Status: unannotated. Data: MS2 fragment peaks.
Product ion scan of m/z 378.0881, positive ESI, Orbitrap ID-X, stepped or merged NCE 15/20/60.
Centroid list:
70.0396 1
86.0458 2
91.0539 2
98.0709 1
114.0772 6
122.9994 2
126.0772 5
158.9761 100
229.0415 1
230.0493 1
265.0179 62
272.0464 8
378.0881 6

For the [M+H]+ case the neutral comes to 378.0881 - 1.0073 = 377.0808 Da.
72 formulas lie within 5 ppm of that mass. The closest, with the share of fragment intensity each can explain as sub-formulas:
C16H17ClN5O2P 0.0 ppm, 100%
C17H17Cl2N5O -0.5 ppm, 100%
C11H14F2N7O4P -1.3 ppm, 100%
C12H14ClF2N7O3 -1.7 ppm, 100%
Rather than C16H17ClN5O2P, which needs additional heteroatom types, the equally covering C17H17Cl2N5O is selected (-0.5 ppm, RDBE 11).
Product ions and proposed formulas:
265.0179 C14H11Cl2O+, loss of C3H7N5
158.9761 C7H5Cl2+, loss of C10H13N5O
126.0772 C4H8N5+, loss of C13H10Cl2O
114.0772 C3H8N5+, loss of C14H10Cl2O
Structure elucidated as CCn1nnc(NCc2ccccc2OCc2ccc(Cl)cc2Cl)n1; its formula is C17H17Cl2N5O.
